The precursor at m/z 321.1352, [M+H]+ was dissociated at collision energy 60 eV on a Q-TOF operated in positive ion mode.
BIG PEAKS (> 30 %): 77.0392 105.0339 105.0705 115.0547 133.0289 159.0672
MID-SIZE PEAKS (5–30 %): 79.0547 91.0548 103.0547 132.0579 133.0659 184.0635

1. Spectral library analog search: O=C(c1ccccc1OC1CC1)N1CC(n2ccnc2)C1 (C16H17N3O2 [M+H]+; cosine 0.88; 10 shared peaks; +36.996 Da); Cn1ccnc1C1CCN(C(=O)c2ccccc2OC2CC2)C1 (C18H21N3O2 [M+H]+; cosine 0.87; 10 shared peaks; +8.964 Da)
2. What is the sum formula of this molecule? C18H16N4O2
3. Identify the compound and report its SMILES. O=C(Nc1cnccc1-n1cccn1)c1ccccc1OC1CC1
